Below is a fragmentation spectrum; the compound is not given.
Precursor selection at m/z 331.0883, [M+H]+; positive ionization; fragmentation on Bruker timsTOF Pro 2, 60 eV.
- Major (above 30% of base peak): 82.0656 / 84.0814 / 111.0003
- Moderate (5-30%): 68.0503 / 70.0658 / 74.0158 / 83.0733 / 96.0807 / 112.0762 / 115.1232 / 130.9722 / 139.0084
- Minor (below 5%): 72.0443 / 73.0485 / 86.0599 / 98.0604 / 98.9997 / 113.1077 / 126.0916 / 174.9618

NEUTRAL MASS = 330.0805
PRECURSOR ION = C14H20ClN2O3S+
DIAGNOSTIC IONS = 70.0658 = pyrrolinium (proline/pyrrolidine immonium)
FORMULA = C14H19ClN2O3S
SMILES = C(C(=O)N1CCC(CNC)C1)S(=O)(=O)c1ccc(Cl)cc1
